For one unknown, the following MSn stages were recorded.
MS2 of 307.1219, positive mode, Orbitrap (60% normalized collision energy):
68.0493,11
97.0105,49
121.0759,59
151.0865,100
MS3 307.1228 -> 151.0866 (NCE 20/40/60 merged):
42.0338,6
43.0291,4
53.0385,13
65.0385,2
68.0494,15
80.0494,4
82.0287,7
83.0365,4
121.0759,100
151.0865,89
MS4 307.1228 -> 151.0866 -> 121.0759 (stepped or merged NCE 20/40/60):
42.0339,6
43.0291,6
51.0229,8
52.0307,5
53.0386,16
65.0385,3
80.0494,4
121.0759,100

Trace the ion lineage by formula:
C14H19N4O2S+ -(C6H8N2OS)-> C8H11N2O+ -(CH2O)-> C7H9N2+
ADDUCT	[M+H]+
FORMULA	C14H18N4O2S
SMILES	Cn1nc(CNC(=O)NCc2cccs2)c2c1CCOC2
